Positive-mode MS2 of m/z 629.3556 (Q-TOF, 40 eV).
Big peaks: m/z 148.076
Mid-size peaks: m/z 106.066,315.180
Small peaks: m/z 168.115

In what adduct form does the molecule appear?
[2M+H]+
What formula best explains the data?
C17H22N4O2
What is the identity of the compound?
N-(4-{[(5-cyclohexyl-1,3,4-oxadiazol-2-yl)amino]methyl}phenyl)acetamide
Annotated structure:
CC(=O)Nc1ccc(CNc2nnc(C3CCCCC3)o2)cc1
